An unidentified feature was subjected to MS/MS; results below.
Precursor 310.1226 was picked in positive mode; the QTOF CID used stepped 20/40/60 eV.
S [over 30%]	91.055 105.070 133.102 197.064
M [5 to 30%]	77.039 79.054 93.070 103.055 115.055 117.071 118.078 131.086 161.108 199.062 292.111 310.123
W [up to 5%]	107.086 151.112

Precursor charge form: [M+H]+. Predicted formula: C14H19N3O3S. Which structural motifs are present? sulfonamide, benzene ring. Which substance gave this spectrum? 4-tert-butyl-N-[(3-methyl-1,2,4-oxadiazol-5-yl)methyl]benzene-1-sulfonamide. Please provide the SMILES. Cc1noc(CNS(=O)(=O)c2ccc(C(C)(C)C)cc2)n1.
